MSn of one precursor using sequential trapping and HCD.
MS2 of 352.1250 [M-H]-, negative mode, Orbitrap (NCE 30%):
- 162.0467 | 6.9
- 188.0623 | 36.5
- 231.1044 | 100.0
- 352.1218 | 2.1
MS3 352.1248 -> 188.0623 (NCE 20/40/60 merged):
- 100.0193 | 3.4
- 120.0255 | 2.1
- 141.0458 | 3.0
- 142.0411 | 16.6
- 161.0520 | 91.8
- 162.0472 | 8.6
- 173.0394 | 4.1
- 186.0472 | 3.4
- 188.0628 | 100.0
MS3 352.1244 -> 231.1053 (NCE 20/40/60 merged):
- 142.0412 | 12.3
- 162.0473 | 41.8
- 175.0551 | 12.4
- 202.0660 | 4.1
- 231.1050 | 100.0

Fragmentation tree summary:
C15H19FN5O2S- -(C3H7NO2S)-> C12H12FN4-
formula: C15H20FN5O2S
smiles: O=S(=O)(NC(C)C)N1CCN(c2ncnc3c(F)cccc23)CC1
